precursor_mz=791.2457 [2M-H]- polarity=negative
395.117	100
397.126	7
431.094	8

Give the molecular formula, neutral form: C20H20N4O3S
Instrument: Bruker timsTOF Pro 2
CE: stepped 20/40/60 eV
CCS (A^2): 271.6
